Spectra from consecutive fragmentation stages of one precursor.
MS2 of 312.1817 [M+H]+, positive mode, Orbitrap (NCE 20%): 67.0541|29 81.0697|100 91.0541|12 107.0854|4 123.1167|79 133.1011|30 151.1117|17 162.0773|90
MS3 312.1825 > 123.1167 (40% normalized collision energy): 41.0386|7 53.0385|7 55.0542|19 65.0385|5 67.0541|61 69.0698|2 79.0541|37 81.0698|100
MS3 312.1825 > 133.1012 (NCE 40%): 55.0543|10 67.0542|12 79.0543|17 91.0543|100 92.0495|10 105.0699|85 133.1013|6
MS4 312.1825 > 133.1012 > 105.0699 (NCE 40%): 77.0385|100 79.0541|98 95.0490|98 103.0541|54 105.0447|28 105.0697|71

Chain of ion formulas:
C17H22N5O+ -(C8H7N5O)-> C9H15+
C17H22N5O+ -(C7H9N5O)-> C10H13+ -(C2H4)-> C8H9+
What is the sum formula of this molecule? C17H21N5O
Suggested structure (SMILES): O=C(Nc1ccccc1-c1nn[nH]n1)C1CCC(C2CC2)CC1
